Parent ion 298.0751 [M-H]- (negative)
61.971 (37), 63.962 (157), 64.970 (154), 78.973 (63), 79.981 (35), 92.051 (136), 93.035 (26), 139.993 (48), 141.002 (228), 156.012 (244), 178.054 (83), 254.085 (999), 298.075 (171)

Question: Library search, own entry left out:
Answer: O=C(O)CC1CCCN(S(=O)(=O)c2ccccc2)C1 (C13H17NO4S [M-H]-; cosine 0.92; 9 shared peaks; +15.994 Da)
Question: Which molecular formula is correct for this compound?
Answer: C13H17NO5S
Question: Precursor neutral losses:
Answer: CO2 (carbon dioxide) to 254.085
Question: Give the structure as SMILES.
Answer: O=C(O)c1ccc(S(=O)(=O)NCC2CCOCC2)cc1
Question: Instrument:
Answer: Orbitrap ID-X, MSn scans merged into one pseudo-MS2
Question: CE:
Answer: NCE 20/30/40/60 merged
